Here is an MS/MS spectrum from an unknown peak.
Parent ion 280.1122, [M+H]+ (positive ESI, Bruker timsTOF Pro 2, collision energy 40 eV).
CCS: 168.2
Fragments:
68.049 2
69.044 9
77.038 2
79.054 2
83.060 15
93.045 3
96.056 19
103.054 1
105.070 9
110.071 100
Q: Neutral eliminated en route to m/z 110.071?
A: C8H10O2S
Q: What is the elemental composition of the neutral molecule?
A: C13H17N3O2S
Q: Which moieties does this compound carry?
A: sulfonamide, benzene ring, pyrazole
Q: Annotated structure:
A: Cc1ccc(S(=O)(=O)N(C)c2cnn(C)c2)cc1C
